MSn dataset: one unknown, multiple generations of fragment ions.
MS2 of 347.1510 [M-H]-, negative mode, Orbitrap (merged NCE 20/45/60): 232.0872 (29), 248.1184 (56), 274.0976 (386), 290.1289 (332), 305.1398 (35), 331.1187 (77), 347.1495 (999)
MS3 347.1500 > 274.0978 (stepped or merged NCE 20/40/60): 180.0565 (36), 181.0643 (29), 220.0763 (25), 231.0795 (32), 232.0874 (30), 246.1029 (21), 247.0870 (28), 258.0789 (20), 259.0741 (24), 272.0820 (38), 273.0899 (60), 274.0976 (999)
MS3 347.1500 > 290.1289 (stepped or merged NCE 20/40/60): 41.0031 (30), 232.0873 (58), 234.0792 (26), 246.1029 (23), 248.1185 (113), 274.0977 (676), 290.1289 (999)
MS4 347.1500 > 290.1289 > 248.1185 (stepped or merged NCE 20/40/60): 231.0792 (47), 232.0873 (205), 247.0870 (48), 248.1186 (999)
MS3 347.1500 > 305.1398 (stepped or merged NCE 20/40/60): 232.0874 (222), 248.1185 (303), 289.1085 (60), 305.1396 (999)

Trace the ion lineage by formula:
C20H19N4O2- -(C3H7NO)-> C17H12N3O-
C20H19N4O2- -(C2H3NO)-> C18H16N3O- -(C2H2O)-> C16H14N3-
C20H19N4O2- -(C2H2O)-> C18H17N4O-
- What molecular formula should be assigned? C20H20N4O2
- Can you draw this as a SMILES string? CCc1c(-c2ccc(C(=O)NC)nc2)cnc(N)c1-c1ccc(O)cc1
